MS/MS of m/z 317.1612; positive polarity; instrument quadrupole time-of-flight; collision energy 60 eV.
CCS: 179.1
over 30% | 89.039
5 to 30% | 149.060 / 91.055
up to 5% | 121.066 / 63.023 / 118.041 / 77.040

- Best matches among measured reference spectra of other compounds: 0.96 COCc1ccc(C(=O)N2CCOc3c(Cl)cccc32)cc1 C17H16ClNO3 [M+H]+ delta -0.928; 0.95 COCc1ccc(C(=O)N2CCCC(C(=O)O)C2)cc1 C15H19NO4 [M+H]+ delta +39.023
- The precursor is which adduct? [M+H]+
- Mass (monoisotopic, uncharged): 316.1535
- What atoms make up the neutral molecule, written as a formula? C16H20N4O3
- Which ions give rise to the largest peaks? 149.060 C9H9O2+; 91.055 C7H7+; 89.039 C7H5+
- Predicted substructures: amide, methoxy, benzene ring, piperidine
- In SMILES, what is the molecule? COCc1ccc(C(=O)N2CCCC(c3nc(=O)[nH][nH]3)C2)cc1
